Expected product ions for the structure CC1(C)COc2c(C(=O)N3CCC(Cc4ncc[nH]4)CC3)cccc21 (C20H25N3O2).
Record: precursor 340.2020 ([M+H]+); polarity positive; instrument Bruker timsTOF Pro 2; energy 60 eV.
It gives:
High | 133.0295 [C8H5O2+],175.0759 [C11H11O2+]
Mid | 91.0551 [C7H7+],105.0342 [C7H5O+],132.0577,147.0450 [C9H7O2+]
Low | 77.0396 [C6H5+],117.0706 [C9H9+],119.0865 [C9H11+],131.0502 [C9H7O+]
Collision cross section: 181.9
